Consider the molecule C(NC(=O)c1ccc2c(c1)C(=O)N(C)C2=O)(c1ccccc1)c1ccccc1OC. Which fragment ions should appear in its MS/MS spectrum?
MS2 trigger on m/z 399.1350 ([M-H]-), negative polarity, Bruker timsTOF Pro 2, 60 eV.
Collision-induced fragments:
abundant (>30%) at m/z 160.0406 [C9H6NO2-].
less abundant (5-30%) at m/z 145.0167 [C8H3NO2-], 118.0289 [C7H4NO-], 102.0353 [C7H4N-], 93.0354 [C6H5O-].
low abundance (<5%) at m/z 275.0417, 196.0794 [C13H10NO-], 161.0495 [C9H7NO2-].
Ion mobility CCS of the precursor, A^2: 203.9
